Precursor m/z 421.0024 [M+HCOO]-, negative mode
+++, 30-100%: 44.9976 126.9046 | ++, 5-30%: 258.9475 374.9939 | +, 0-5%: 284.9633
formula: C11H13IN4O3
fragments: 126.9046 I-
smiles: Nc1ncnc2c1c(I)cn2C1CC(O)C(CO)O1
instrument: Orbitrap ID-X, MSn scans merged into one pseudo-MS2
collision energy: NCE 15/20/40/60 merged
